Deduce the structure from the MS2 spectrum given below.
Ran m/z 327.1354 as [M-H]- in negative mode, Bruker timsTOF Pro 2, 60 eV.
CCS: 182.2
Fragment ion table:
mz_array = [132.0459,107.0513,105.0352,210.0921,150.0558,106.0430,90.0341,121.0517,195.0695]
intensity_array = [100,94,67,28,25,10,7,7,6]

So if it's [M-H]-, the molecule itself is 327.1354 + 1.0073 = 328.1427 Da.
Mass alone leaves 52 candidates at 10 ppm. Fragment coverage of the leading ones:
C18H20N2O4 +1.1 ppm, 98%
C15H21FN2O5 -2.4 ppm, 98%
C11H17FN8O3 +5.8 ppm, 98%
Rather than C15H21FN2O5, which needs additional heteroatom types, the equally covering C18H20N2O4 is selected (+1.1 ppm, RDBE 10).
Reading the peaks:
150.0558 C8H8NO2-, loss of C10H11NO2
132.0459 C8H6NO-, loss of C10H13NO3
107.0513 C7H7O-, loss of C11H12N2O3
106.0430 C7H6O-, loss of C11H13N2O3
105.0352 C7H5O-, loss of C11H14N2O3
90.0341 C6H4N-, loss of C12H15NO4
Annotated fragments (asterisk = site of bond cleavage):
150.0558 *Oc1cc(C)ccc1C(N)=O
132.0459 *c1cc(C)ccc1C(N)=O
So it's COc1ccc(C)cc1NC(=O)COc1cc(C)ccc1C(N)=O, which fits C18H20N2O4.
